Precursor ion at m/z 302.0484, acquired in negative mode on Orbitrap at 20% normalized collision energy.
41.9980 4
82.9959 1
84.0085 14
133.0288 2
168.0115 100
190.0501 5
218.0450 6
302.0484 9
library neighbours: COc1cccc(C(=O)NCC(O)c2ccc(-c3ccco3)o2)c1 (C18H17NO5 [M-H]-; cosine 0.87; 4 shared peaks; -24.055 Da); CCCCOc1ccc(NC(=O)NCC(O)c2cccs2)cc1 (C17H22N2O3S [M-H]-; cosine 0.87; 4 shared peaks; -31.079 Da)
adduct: [M-H]-
neutral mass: 303.0565
formula: C15H13NO4S
diagnostic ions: 41.9980 = cyanate
smiles: O=C(NCC(O)c1ccc(-c2ccco2)o1)c1cccs1
